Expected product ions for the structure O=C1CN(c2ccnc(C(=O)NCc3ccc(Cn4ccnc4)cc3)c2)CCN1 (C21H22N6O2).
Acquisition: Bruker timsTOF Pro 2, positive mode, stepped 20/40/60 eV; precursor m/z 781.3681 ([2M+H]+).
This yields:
> 91.0532 47 = C7H7+
> 171.0911 879 = C11H11N2+
> 221.1027 46 = C10H13N4O2+
> 391.1868 1000 = C21H23N6O2+
